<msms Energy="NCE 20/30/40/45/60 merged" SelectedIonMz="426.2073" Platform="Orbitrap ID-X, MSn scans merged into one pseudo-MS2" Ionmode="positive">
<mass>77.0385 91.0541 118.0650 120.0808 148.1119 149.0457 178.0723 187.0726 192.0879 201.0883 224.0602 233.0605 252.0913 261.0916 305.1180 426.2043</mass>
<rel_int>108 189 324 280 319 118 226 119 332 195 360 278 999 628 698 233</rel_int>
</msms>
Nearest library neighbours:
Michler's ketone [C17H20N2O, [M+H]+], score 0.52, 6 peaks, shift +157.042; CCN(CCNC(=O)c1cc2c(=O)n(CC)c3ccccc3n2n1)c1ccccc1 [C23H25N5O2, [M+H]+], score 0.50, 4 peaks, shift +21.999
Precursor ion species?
[M+H]+
Top-ranked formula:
C21H27N7OS
What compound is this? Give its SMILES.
CCN(CCNC(=O)c1nc(N2CCSCC2)c2cnn(C)c2n1)c1ccccc1
Name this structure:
N-{2-[ETHYL(PHENYL)AMINO]ETHYL}-1-METHYL-4-(THIOMORPHOLIN-4-YL)-1H-PYRAZOLO[3,4-D]PYRIMIDINE-6-CARBOXAMIDE
